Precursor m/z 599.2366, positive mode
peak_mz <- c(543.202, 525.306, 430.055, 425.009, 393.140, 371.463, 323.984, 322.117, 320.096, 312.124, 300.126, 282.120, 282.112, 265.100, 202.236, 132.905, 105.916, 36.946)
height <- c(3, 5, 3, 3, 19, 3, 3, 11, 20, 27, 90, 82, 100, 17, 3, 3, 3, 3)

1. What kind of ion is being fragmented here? [2M+H]+
2. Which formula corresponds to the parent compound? C17H17NO4
3. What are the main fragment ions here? 282.112 C17H16NO3+
4. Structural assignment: Cc1cc(C)c(C(=O)O)cc1NC(=O)Cc1ccc(O)cc1
5. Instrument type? Bruker timsTOF Pro 2
6. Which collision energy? 40 eV
7. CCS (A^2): 237.6
